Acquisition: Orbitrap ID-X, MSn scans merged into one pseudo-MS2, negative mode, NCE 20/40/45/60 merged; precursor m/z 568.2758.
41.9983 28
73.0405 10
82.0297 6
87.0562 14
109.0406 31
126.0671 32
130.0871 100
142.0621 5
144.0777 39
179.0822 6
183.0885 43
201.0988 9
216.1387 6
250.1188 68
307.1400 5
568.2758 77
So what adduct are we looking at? [M-H]-. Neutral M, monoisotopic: 569.2849. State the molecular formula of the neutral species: C29H39N5O7. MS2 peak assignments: 250.1188 C12H16N3O3-; 183.0885 C7H11N4O2-; 144.0777 C5H10N3O2-; 130.0871 C6H12NO2-; 126.0671 C5H8N3O-. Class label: Carboxylic acids and derivatives / Amino acids, peptides, and analogues. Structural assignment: CC(C)CC(NC(=O)C(Cc1ccccc1)NC(=O)CNC(=O)C(C)NC(=O)C(N)Cc1ccc(O)cc1)C(=O)O. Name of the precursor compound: DADLE.
